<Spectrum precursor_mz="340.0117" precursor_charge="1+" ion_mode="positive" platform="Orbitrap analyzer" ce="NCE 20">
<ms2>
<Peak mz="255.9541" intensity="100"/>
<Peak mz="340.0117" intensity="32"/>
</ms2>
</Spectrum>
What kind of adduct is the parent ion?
[M+H]+
What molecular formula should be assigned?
C13H14BrN3OS
Candidate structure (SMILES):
CC(C)CC(=O)Nc1nc(-c2ccc(Br)cc2)ns1
